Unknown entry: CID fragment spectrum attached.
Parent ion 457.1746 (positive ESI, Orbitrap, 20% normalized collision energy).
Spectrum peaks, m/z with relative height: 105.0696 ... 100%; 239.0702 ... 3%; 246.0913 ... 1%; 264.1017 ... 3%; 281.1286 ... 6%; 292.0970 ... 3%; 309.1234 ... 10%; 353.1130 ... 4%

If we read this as [M+H]+, the neutral should be 457.1746 - 1.0073 = 456.1673 Da.
Against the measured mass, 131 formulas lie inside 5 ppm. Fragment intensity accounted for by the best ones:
C22H25ClN6O3 -0.8 ppm, 100%
C14H27Cl2FN10O2 -1.4 ppm, 100%
C27H24N2O5 -2.6 ppm, 100%
Fragment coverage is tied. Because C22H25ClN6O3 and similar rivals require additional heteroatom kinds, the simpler C27H24N2O5 is chosen (-2.6 ppm; RDBE 17).
What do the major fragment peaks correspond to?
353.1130 C19H17N2O5+, loss of C8H8
309.1234 C18H17N2O3+, loss of C9H8O2
292.0970 C18H14NO3+, loss of C9H11NO2
281.1286 C17H17N2O2+, loss of C10H8O3
264.1017 C17H14NO2+, loss of C10H11NO3
105.0696 C8H9+, loss of C19H16N2O5
The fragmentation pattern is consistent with Cc1noc(-c2ccc(-c3ccc(CC(=O)O)cc3)cc2)c1NC(=O)OC(C)c1ccccc1, formula C27H24N2O5.
Compound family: Benzene and substituted derivatives / Biphenyls and derivatives
